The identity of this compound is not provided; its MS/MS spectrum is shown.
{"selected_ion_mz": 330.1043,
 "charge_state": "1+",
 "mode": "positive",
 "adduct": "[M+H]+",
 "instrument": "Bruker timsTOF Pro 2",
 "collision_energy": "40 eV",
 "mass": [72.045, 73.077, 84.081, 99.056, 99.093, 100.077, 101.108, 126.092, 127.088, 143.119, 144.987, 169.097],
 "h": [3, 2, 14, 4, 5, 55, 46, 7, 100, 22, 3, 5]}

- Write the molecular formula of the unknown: C14H20ClN3O2S
- Please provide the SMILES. CC(=O)N1CCCN(C(=O)NCCc2ccc(Cl)s2)CC1
- Name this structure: 4-acetyl-N-[2-(5-chlorothiophen-2-yl)ethyl]-1,4-diazepane-1-carboxamide
